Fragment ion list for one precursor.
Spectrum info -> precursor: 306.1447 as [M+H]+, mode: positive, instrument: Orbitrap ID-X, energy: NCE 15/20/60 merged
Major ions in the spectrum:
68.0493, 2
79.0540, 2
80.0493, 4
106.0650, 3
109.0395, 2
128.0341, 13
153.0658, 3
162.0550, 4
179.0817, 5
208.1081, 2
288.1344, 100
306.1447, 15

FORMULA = C15H19N3O4
SMILES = C1CN(C(=O)c2cc(C)on2)CCN1CC(O)c1ccco1
